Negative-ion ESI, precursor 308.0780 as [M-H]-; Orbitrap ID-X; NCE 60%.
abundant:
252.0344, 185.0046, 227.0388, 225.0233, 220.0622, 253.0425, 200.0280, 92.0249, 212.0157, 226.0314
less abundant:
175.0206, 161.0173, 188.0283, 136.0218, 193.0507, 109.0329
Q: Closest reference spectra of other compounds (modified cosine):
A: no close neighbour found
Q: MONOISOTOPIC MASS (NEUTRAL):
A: 309.0860
Q: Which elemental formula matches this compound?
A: C13H13F2N5S
Q: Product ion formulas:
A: 252.0344 C12H6N5S-, 227.0388 C11H7N4S-, 225.0233 C11H5N4S-
Q: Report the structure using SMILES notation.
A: CCc1cc2c(Nc3cnn(C)c3C(F)F)ncnc2s1
Q: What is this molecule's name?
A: 5-(difluoromethyl)-N-{6-ethylthieno[2,3-d]pyrimidin-4-yl}-1-methyl-1H-pyrazol-4-amine
